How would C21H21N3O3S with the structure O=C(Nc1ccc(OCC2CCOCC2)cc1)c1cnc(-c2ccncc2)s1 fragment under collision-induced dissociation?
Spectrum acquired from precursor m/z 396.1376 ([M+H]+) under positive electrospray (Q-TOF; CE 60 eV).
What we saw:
(298.0645 3) C15H12N3O2S+
(189.0125 6) C9H5N2OS+
(162.0253 51) C8H6N2S+
(161.0175 20) C8H5N2S+
(105.0455 100)
CCS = 207.9
